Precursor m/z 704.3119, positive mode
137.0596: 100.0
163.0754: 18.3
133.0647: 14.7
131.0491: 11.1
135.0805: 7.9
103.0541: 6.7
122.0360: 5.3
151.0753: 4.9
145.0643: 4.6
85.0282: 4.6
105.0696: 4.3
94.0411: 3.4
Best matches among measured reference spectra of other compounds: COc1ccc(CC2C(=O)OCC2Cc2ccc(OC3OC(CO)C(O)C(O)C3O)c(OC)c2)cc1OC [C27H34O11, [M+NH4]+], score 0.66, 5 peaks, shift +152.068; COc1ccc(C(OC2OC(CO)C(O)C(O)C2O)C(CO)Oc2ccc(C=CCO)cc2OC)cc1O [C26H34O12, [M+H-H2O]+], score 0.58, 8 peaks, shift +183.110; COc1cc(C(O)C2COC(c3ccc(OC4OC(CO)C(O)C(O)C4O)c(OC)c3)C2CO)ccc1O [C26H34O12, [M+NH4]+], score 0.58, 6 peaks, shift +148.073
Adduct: [M+NH4]+
What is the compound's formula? C32H46O16
Assigned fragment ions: 163.0754 C10H11O2+; 151.0753 C9H11O2+; 137.0596 C8H9O2+; 135.0805 C9H11O+; 133.0647 C9H9O+; 131.0491 C9H7O+; 122.0360 C7H6O2+; 103.0541 C8H7+
Compound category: Lignans, neolignans and related compounds > Lignan glycosides
Proper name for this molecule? Secoisolariciresinol diglucoside
2D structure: COc1cc(CC(COC2OC(CO)C(O)C(O)C2O)C(COC2OC(CO)C(O)C(O)C2O)Cc2ccc(O)c(OC)c2)ccc1O
Characteristic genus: Linum
Instrument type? Orbitrap ID-X
Collision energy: 60% (normalized)
